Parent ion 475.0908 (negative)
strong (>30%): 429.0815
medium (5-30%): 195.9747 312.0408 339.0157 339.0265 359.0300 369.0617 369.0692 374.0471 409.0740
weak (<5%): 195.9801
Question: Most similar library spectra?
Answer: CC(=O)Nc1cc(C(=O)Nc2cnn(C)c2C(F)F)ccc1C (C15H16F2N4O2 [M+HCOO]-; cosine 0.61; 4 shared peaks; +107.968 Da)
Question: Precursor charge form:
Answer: [M+HCOO]-
Question: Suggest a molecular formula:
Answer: C19H18ClF3N2O4
Question: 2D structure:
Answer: c1c2c(cc(OC)c1OC)CCN(C(=O)Cn1cc(C(F)(F)F)cc(Cl)c1=O)C2
Question: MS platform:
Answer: Bruker timsTOF Pro 2
Question: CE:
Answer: stepped 20/40/60 eV
Question: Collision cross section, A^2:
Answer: 208.5
